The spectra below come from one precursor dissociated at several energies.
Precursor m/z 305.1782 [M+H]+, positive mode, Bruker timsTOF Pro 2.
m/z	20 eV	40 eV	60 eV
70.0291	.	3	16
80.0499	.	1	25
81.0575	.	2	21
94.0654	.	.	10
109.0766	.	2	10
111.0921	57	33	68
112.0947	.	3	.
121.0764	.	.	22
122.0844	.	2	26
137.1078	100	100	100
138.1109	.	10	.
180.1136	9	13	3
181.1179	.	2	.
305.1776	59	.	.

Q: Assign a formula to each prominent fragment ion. 180.1136 C9H14N3O+, 137.1078 C8H13N2+, 122.0844 C7H10N2+, 121.0764 C7H9N2+, 111.0921 C6H11N2+, 94.0654 C6H8N+, 80.0499 C5H6N+, 70.0291 C3H4NO+. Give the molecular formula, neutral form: C16H21FN4O. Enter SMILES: Cc1nn(C)c(C)c1C(C)NC(=O)NCc1cccc(F)c1.
